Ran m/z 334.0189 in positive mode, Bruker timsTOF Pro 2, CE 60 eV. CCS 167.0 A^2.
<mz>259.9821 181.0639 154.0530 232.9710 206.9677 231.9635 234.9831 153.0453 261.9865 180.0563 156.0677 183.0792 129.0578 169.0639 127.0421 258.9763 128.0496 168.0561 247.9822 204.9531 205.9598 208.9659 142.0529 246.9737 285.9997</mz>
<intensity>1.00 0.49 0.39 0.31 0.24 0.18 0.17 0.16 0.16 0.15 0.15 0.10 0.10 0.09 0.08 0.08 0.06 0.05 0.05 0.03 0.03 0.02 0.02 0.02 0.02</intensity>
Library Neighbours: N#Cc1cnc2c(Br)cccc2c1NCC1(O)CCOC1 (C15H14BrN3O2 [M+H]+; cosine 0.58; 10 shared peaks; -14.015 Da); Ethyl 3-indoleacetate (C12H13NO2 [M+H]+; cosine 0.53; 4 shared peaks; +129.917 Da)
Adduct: [M+H]+
Formula: C14H12BrN3O2
Smiles: N#Cc1cnc2c(Br)cccc2c1N1CC(O)C(O)C1
